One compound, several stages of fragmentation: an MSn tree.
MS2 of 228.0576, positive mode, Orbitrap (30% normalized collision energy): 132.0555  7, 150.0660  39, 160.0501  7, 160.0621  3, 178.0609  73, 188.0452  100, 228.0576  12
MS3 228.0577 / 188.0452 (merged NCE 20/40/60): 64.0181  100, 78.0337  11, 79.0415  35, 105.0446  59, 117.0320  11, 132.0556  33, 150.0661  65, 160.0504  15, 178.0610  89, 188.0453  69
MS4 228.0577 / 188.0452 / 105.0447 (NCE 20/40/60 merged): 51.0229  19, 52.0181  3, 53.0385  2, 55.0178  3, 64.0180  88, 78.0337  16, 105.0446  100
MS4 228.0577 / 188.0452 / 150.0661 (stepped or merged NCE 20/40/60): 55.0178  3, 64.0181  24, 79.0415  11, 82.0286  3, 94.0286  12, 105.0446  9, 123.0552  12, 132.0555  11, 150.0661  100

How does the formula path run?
C9H8F2N3O2+, minus F2H2 gives C9H6N3O2+
Which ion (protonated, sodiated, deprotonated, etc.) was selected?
[M+H]+
Formula:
C9H7F2N3O2
Annotation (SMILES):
Cn1ncc2nc(C(F)F)c(C(=O)O)cc21
